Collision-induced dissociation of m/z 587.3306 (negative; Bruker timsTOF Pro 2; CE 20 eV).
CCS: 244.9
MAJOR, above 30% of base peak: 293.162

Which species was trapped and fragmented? [2M-H]-. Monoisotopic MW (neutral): 294.1692. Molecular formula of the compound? C14H22N4O3. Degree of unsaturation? 6.
